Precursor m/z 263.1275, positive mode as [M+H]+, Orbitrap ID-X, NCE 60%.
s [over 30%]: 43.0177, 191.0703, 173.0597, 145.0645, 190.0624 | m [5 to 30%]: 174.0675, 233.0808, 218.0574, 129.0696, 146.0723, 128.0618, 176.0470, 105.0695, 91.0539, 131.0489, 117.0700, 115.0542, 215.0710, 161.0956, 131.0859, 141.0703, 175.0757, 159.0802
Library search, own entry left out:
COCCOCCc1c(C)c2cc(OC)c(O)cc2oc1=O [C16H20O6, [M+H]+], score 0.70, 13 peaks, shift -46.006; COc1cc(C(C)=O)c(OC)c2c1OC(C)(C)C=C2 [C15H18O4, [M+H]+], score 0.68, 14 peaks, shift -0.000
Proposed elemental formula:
C15H18O4
Formula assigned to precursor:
C15H19O4+
Annotated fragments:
191.0703 C11H11O3+, 173.0597 C11H9O2+, 43.0177 C2H3O+
Chemical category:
Lipids and lipid-like molecules > Prenol lipids > Terpene lactones
Origin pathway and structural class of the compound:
Terpenoids > Sesquiterpenoids > Eudesmane sesquiterpenoids
What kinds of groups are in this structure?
lactone, ketone, alcohol
Putative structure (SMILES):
C=C1C(=O)OC2CC(C)C3=CC(=O)C(O)C3(C)CC12
Name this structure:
1-Dehydroperuvinine
Has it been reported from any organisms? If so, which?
Parthenium tomentosum
